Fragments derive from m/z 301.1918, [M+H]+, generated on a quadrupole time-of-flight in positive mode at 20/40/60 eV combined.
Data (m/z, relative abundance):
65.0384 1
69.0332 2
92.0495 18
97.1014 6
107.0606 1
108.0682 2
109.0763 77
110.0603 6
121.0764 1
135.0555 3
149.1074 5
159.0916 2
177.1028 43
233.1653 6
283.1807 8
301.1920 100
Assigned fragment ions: 283.1807 C18H23N2O+, 233.1653 C14H21N2O+, 177.1028 C10H13N2O+, 149.1074 C9H13N2+, 110.0603 C6H8NO+, 109.0763 C6H9N2+, 97.1014 C7H13+, 92.0495 C6H6N+
Annotated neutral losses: H2O (water) to 283.1807
Formula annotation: C18H24N2O2
SMILES: O=C(CC1CCCCC1)Nc1cccc(NC(=O)C2CC2)c1
What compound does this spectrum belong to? N-[3-(2-cyclohexylacetamido)phenyl]cyclopropanecarboxamide
